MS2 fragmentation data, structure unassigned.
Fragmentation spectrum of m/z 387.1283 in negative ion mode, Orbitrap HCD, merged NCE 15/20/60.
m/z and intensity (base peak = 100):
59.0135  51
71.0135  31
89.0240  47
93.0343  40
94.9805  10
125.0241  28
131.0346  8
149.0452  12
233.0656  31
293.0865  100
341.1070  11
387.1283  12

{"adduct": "[M-H]-", "formula": "C17H24O10", "smiles": "OCC1(O)COC(OCC2OC(Oc3ccccc3)C(O)C(O)C2O)C1O"}
